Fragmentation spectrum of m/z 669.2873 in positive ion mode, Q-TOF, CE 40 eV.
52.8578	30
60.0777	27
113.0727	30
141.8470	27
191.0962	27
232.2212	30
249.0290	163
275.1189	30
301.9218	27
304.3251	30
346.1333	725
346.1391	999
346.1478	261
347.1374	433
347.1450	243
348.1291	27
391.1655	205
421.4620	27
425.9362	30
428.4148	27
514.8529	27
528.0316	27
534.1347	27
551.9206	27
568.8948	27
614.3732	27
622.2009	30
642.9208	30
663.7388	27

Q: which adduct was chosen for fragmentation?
[2M+Na]+
Neutral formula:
C15H21N3O5
Which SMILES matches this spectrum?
Cn1c(=O)ccn(CC(=O)N2CCCC(CCC(=O)O)C2)c1=O
Name:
3-{1-[2-(3-methyl-2,4-dioxo-1,2,3,4-tetrahydropyrimidin-1-yl)acetyl]piperidin-3-yl}propanoic acid
